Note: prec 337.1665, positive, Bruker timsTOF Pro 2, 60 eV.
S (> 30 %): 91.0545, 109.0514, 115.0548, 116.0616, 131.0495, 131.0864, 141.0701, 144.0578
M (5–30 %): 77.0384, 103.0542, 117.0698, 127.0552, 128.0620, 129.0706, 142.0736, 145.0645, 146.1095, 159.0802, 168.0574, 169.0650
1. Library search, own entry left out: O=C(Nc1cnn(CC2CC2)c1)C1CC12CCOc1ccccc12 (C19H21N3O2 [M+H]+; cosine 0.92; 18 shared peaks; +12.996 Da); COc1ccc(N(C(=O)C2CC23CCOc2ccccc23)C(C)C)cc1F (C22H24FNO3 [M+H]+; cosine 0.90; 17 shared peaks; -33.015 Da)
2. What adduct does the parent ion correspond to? [M+H]+
3. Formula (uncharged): C19H20N4O2
4. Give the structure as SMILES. c1(NC(=O)C2CC23CCOc2ccccc23)nn(C(C)C)cc1C#N
